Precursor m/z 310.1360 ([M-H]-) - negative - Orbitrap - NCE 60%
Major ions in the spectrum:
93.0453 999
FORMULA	C18H18FN3O
GROUPS	urea, benzene ring, pyridine, aryl fluoride
SMILES	O=C(Nc1ccncc1)N1CCC(=Cc2ccccc2F)CC1
